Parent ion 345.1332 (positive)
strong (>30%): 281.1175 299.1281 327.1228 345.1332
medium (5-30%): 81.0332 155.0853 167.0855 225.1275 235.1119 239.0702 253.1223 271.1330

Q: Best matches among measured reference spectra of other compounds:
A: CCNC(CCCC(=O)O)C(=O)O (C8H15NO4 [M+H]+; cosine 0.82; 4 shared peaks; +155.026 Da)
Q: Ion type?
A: [M+H]+
Q: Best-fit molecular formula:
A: C19H20O6
Q: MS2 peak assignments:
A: 327.1228 C19H19O5+, 299.1281 C18H19O4+, 281.1175 C18H17O3+, 271.1330 C17H19O3+, 253.1223 C17H17O2+, 239.0702 C15H11O3+, 225.1275 C16H17O+, 81.0332 C5H5O+
Q: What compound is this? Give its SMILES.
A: CC1C(O)C2OC(=O)C3=C2C(CCC3)C12CC(c1ccoc1)OC2=O
Q: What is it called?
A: Teucrin A
Q: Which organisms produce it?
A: Teucrium chamaedrys, Teucrium divaricatum, Teucrium webbianum, Teucrium polium, among others
Q: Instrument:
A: Orbitrap ID-X
Q: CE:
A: stepped or merged NCE 20/30/60
